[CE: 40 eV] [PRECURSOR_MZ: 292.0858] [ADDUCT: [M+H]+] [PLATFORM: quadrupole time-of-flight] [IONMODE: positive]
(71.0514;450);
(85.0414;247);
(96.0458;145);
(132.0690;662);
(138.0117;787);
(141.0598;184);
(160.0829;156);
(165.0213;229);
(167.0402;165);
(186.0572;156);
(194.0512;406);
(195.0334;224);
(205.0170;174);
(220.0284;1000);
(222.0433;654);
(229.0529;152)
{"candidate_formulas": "C12H19ClNO3P (-2.0 ppm), C12H10F5N3 (-3.3 ppm), C14H14ClN3O2 (+3.7 ppm), C17H10FN3O (-7.8 ppm); 42 CHNOPSFCl formulas within 10 ppm", "formula": "C14H14ClN3O2", "fragments": "194.0512 C9H9ClN3+, 96.0458 C5H6NO+, 71.0514 C4H7O+", "smiles": "O=C(Nc1cnn(-c2ccccc2Cl)c1)C1CCCO1", "name": "N-[1-(2-chlorophenyl)-1H-pyrazol-4-yl]oxolane-2-carboxamide"}
